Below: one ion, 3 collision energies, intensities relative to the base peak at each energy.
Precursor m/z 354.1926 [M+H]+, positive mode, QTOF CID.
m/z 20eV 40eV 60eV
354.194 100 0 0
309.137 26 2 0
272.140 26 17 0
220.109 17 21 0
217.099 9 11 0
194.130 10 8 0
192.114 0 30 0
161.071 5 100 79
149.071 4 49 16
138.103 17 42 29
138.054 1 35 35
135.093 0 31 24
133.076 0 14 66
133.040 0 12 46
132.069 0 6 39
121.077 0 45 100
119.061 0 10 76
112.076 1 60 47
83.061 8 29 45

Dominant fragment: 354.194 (C19H24N5O2+) at low energy, 121.077 (C7H9N2+) at high energy.
Determine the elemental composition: C19H23N5O2
Structural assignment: N(C(=O)C1CC(=O)N(CC)C1c1nccn1C)c1cccnc1C1CC1
